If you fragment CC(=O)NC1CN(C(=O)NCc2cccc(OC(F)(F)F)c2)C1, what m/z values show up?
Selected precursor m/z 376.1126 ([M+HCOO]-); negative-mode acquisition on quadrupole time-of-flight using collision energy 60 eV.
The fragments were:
76.0075 8
84.0450 100 C4H6NO-
84.0558 17 C3H6N3-
84.9910 94 CF3O-
88.0045 8
113.0720 15 C5H9N2O-
126.0117 13
179.0230 36
190.0222 4
214.0195 26
225.0911 7
